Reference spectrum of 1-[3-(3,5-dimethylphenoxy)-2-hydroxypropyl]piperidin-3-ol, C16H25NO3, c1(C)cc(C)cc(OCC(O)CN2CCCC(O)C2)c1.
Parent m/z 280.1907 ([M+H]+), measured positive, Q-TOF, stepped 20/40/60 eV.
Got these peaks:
> 96.0811 / 0.11 C6H10N+
> 97.0889 / 0.09 C6H11N+
> 105.0702 / 0.09 C8H9+
> 114.0917 / 0.24 C6H12NO+
> 140.1078 / 0.10 C8H14NO+
> 158.1183 / 0.10 C8H16NO2+
> 262.1810 / 0.14 C16H24NO2+
> 280.1920 / 1.00 C16H26NO3+
